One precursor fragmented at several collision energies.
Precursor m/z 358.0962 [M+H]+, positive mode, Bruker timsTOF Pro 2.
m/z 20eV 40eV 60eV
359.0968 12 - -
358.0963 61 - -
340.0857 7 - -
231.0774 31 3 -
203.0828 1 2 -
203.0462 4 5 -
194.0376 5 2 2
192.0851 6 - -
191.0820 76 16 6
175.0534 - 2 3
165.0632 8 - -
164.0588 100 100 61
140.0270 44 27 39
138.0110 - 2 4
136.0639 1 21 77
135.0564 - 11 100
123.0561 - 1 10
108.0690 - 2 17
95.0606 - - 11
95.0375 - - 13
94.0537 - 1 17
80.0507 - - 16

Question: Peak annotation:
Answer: 191.0820 C10H11N2O2+, 140.0270 C7H7ClN+, 123.0561 C6H7N2O+, 108.0690 C6H8N2+, 95.0606 C5H7N2+, 94.0537 C5H6N2+, 80.0507 C5H6N+
Question: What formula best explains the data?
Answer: C18H16ClN3O3
Question: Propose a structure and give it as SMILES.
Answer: O=C1COc2cc(NC3CCN(c4ccc(Cl)cc4)C3=O)ccc2N1
